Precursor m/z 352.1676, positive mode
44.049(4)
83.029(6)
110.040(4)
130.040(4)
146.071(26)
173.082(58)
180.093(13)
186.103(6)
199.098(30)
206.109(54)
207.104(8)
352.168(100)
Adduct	[M+H]+
Formula	C18H18FN7
Smiles	c1(F)c(C2CC2)ncnc1N1CCN(c2ncnc3cnccc23)CC1
Instrument	Orbitrap ID-X, MSn scans merged into one pseudo-MS2
Collision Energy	NCE 15/20/40/45/60 merged
